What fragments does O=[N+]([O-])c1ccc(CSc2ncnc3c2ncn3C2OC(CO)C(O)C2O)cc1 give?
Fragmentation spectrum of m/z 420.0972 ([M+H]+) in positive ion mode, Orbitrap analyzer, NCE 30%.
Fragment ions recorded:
{moz 288.0556 | intensity 1.00 | id C12H10N5O2S+; moz 242.0623 | intensity 0.16; moz 136.0389 | intensity 0.07 | id C7H6NO2+; moz 57.0332 | intensity 0.06 | id C3H5O+; moz 133.0491 | intensity 0.04 | id C5H9O4+; moz 115.0384 | intensity 0.04 | id C5H7O3+; moz 152.0150 | intensity 0.04 | id C5H4N4S+; moz 241.0546 | intensity 0.04 | id C12H9N4S+}
